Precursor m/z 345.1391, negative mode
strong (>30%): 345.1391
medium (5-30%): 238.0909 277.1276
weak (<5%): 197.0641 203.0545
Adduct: [M-H]-
Neutral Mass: 346.1463
Candidate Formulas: C17H22N4O2S (+0.1 ppm), C9H24ClFN8OS (-0.7 ppm), C14H26ClF3N2S (+1.9 ppm); 34 CHNOPSFCl formulas within 5 ppm
Formula: C17H22N4O2S
Smiles: Cc1cc(C)c(C)c(S(=O)(=O)NC2CN(c3cnccn3)C2)c1C
Instrument: Orbitrap ID-X
Collision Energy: NCE 20
